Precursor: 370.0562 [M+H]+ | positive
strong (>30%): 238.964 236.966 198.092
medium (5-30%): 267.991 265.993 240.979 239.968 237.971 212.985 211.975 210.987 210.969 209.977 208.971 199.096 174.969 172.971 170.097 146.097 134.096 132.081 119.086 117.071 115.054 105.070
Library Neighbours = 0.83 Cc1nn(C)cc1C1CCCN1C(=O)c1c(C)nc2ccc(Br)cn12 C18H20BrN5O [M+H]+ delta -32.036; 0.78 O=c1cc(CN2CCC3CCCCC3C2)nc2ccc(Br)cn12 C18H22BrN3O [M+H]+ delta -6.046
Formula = C18H16BrN3O
Fragments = 236.966 C9H6BrN2O+; 208.971 C8H6BrN2+; 117.071 C9H9+
Name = 7-bromo-2-[(1,2,3,4-tetrahydroisoquinolin-2-yl)methyl]-4H-pyrido[1,2-a]pyrimidin-4-one
Smiles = O=c1cc(CN2CCc3ccccc3C2)nc2ccc(Br)cn12
Instrument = Bruker timsTOF Pro 2
Collision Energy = 40 eV
Ccs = 180.5
